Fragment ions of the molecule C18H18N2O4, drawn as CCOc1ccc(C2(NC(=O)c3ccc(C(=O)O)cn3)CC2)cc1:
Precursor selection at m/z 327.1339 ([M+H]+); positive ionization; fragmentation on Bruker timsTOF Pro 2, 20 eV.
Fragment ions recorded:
133.066/7 161.097/100
167.046/3 179.107/9
327.135/37
Ion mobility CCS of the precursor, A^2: 179.0
